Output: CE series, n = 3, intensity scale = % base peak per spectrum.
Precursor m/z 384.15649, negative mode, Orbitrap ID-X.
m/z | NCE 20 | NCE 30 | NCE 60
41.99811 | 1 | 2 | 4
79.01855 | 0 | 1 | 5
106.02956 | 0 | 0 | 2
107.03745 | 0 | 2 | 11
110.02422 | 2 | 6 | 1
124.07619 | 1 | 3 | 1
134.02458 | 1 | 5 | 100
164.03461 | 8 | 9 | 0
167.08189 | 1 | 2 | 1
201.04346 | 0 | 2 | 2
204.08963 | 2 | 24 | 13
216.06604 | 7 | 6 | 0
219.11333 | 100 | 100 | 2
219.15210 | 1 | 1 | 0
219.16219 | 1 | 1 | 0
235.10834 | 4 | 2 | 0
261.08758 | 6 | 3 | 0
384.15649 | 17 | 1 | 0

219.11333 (C12H15N2O2-) rules the low-energy spectrum, and 134.02458 (C7H4NO2-) rules the high-energy one.
- In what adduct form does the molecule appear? [M-H]-
- Main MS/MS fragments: 219.11333 C12H15N2O2-, 134.02458 C7H4NO2-, 107.03745 C6H5NO-
- Best-fit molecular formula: C20H23N3O5
- Deduced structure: o1cccc1C(=O)NC(C)C(=O)N1CCCC1C(=O)Nc1ccc(OC)cc1
